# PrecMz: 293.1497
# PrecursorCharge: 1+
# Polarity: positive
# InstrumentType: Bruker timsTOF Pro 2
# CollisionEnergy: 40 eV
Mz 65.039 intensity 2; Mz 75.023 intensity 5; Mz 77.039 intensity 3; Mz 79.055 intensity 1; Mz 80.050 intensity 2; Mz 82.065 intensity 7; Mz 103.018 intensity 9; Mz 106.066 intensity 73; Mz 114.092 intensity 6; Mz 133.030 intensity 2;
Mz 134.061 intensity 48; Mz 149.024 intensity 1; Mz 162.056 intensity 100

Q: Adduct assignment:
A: [M+H]+
Q: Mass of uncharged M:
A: 292.1423
Q: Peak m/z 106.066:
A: C7H8N+
Q: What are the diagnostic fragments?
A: 77.039 = phenyl
Q: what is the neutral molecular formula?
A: C15H20N2O4
Q: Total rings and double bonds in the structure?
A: 7
Q: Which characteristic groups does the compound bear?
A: amide, alcohol, methoxy, benzene ring, pyrrolidine
Q: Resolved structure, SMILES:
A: CNC(=O)c1cccc(C(=O)N2CC(OC)CC2CO)c1
